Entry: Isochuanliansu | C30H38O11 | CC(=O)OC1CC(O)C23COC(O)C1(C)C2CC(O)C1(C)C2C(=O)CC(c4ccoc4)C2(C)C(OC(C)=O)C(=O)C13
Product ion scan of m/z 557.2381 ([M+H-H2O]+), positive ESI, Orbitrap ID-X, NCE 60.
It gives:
mass/charge;RelativeIntensity;assignment
67.0538;26;C5H7+
91.0539;18;C7H7+
93.0331;28;C6H5O+
95.0487;75;C6H7O+
97.0280;26;C5H5O2+
105.0695;20;C8H9+
117.0694;16;C9H9+
121.0279;100;C7H5O2+
135.0803;24;C9H11O+
145.0644;16;C10H9O+
159.0799;20;C11H11O+
163.0751;29;C10H11O2+
185.0956;17;C13H13O+
197.0957;21;C14H13O+
223.1115;16;
237.1273;17;
